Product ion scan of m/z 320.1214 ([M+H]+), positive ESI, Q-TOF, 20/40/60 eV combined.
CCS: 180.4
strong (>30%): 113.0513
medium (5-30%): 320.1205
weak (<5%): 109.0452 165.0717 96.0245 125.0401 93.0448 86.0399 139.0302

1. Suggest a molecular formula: C16H15F2N3O2
2. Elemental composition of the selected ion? C16H16F2N3O2+
3. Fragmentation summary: 113.0513 C5H6FN2+, 109.0452 C7H6F+
4. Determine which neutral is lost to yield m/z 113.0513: C11H10FNO2
5. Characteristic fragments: 109.0452 = fluorobenzyl
6. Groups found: urea, benzene ring, pyridine, aryl fluoride
7. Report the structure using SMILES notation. O=C(Nc1ccncc1F)NC1CCCOc2cc(F)ccc21
